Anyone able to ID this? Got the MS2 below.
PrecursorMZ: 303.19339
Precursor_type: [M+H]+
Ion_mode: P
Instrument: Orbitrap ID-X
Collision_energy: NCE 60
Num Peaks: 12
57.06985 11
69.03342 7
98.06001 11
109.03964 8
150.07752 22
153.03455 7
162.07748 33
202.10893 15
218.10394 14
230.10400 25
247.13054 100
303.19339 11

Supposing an [M+H]+ ion, M works out to 303.19339 - 1.0073 = 302.1861 Da.
The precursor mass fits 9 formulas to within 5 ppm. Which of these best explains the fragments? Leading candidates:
C7H24ClFN10 +1.0 ppm, 59%
C17H25F3O +1.2 ppm, 47%
C12H23FN6O2 -1.8 ppm, 15%
C15H22N6O +2.0 ppm, 97%
C15H30N2S2 +3.5 ppm, 59%
C15H22N6O explains m/z 162.07748 as C7H8N5+, a fragment for which C15H30N2S2 has no subformula.
The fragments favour C15H22N6O (+2.0 ppm; RDBE 8).
My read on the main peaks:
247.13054 C11H15N6O+, loss of butene (C4H8)
230.10400 C11H12N5O+, loss of C4H11N
218.10394 C10H12N5O+, loss of C5H11N
202.10893 C10H12N5+, loss of C5H11NO
162.07748 C7H8N5+, loss of C8H15NO
150.07752 C6H8N5+, loss of C9H15NO
98.06001 C5H8NO+, loss of C10H15N5
Likely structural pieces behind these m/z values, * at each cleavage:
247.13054 *NC(=O)C1CCN(c2cc(C)nc3ncnn23)C1
230.10400 *C(=O)C1CCN(c2cc(C)nc3ncnn23)C1
218.10394 *C(=O)C1CCN(c2cc(*)nc3ncnn23)C1
202.10893 *C1CCN(c2cc(C)nc3ncnn23)C1
ID: Cc1cc(N2CCC(C(=O)NC(C)(C)C)C2)n2ncnc2n1  FORMULA: C15H22N6O
